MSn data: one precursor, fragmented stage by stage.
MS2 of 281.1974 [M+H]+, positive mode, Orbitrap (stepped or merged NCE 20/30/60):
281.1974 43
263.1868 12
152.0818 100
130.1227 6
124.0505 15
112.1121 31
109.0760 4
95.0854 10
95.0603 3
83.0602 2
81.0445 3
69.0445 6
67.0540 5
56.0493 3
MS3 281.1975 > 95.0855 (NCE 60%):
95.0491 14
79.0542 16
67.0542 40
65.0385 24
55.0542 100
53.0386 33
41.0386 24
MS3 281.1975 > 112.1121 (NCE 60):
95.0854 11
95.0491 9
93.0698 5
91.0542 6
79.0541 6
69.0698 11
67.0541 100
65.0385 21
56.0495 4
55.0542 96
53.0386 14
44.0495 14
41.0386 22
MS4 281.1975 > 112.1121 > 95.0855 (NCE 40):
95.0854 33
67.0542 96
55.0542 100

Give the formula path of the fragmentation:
C14H25N4O2+ -(C7H14N4O2)-> C7H11+
C14H25N4O2+ -(C7H11N3O2)-> C7H14N+ -(H3N)-> C7H11+
formula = C14H24N4O2
smiles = CCc1nn(C)cc1NC(=O)NCC1(O)CCCCC1
